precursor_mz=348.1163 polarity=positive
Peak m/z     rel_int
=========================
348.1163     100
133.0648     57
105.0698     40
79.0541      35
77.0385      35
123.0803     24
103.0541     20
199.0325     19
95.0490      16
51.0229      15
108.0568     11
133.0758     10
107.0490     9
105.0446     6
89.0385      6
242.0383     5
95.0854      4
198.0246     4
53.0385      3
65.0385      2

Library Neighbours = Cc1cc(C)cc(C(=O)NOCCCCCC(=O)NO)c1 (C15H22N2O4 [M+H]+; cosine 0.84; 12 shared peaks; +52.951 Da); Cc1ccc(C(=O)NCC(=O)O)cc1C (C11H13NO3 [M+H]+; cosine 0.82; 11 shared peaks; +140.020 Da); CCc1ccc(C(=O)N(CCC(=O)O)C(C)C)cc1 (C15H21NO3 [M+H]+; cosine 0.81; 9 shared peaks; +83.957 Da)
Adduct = [M+H]+
Formula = C20H17N3OS
Fragments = 133.0648 C9H9O+; 105.0698 C8H9+; 79.0541 C6H7+
Diagnostic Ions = 77.0385 = phenyl
Rdbe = 14
Smiles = Cc1ccc(C(=O)Nc2cccc(-c3cn4ccsc4n3)c2)cc1C
Instrument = Orbitrap ID-X, MSn scans merged into one pseudo-MS2
Collision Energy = NCE 20/40/45/60 merged
